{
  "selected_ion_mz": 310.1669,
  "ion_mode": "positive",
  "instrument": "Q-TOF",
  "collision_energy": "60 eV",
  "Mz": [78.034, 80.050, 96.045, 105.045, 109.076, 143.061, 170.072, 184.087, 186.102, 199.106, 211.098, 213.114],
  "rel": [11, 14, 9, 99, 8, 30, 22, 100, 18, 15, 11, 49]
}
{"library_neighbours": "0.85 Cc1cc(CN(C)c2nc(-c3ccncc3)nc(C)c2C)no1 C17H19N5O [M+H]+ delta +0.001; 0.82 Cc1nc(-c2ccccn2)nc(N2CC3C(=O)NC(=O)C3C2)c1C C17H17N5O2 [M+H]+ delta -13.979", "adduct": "[M+H]+", "candidate_formulas": "C17H19N5O (+2.1 ppm), C17H27NS2 (+3.7 ppm), C11H21F2N5O3 (-5.2 ppm); 22 CHNOPSFCl formulas within 10 ppm", "formula": "C17H19N5O", "fragments": "213.114 C12H13N4+; 186.102 C11H12N3+; 184.087 C11H10N3+; 170.072 C10H8N3+; 105.045 C6H5N2+", "smiles": "Cc1cc(CN(C)c2nc(-c3cccnc3)nc(C)c2C)no1"}
